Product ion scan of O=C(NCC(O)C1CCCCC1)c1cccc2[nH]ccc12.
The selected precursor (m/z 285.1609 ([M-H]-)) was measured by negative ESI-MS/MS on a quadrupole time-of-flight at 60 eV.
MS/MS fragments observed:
DOMINANT (> 30 %): 115.043, 116.051, 141.046 | INTERMEDIATE (5–30 %): 114.034 | MINOR (≤ 5 %): 159.058, 171.057
CCS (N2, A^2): 174.6
